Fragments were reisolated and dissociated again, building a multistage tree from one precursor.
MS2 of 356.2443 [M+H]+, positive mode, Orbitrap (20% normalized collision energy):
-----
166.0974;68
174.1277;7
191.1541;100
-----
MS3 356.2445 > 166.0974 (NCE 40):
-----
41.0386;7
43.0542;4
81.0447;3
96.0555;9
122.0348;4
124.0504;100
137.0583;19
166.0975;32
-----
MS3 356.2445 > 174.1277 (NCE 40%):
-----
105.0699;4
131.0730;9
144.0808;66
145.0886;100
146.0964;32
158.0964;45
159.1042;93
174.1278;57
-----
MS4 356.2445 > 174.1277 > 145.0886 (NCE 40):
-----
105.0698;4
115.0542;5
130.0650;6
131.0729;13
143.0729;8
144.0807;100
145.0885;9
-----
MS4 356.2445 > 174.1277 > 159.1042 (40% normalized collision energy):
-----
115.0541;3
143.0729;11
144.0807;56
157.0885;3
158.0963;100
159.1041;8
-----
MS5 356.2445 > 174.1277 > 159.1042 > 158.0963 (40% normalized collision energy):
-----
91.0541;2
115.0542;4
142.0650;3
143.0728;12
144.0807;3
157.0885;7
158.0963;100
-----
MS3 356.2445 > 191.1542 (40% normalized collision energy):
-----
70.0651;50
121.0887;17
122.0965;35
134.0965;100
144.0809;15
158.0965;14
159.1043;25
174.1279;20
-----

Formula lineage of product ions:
C20H30N5O+ -(C12H18N2)-> C8H12N3O+
C20H30N5O+ -(C8H14N4O)-> C12H16N+ -(C2H5)-> C10H11N+
C20H30N5O+ -(C8H14N4O)-> C12H16N+ -(CH3)-> C11H13N+ -(H)-> C11H12N+
C20H30N5O+ -(C8H11N3O)-> C12H19N2+
Q: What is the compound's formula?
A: C20H29N5O
Q: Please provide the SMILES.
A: CCCc1cc(NC(=O)N2Cc3ccccc3N(C)CC2CC)n(C)n1
